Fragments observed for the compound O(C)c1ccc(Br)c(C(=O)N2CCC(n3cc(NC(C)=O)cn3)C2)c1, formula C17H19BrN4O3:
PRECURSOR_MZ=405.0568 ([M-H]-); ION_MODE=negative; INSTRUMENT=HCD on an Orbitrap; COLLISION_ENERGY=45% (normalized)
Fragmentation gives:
30-100%: 78.9182 [Br-]
5-30%: 108.0199 [C4H2N3O-] 123.0430 [C5H5N3O-] 124.0508 [C5H6N3O-] 138.0665 [C6H8N3O-] 186.0553
